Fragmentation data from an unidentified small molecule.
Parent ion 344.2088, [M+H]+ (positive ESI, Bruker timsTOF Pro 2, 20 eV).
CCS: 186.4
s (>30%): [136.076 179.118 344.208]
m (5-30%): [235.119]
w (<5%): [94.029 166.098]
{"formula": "C18H25N5O2", "smiles": "CC(C)n1cccc1C(=O)N1CCOC(c2ccnc(N(C)C)n2)C1"}
